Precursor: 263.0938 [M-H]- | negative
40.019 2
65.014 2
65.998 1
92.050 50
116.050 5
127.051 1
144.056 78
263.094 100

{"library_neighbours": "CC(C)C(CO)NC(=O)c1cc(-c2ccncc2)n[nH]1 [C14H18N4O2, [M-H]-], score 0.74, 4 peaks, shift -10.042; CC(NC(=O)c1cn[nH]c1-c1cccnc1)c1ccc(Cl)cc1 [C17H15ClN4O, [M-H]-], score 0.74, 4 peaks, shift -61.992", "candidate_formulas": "C15H12N4O (-0.1 ppm), C9H17ClF4N2 (-2.1 ppm), C7H16N6O3S (+2.3 ppm), C10H12F4N4 (+4.8 ppm); 11 CHNOPSFCl formulas within 5 ppm", "formula": "C15H12N4O", "precursor_ion": "C15H11N4O-", "fragments": "144.056 C8H6N3-; 92.050 C6H6N-", "smiles": "O=C(Nc1ccccc1)c1cn[nH]c1-c1ccccn1", "instrument": "Orbitrap ID-X", "collision_energy": "merged NCE 20/45/60"}
